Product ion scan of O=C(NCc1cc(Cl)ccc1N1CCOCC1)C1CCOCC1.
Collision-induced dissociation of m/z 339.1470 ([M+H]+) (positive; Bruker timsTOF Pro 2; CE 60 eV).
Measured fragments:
mz,intensity
117.0578,100
152.0270,97
154.0427,62
144.0814,50
182.0738,45
145.0886,32
131.0736,30
125.0160,29
130.0658,28
180.0584,22
166.0426,19
132.0809,17
167.0497,14
146.0967,13
164.0270,12
119.0735,12
CCS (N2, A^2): 180.5
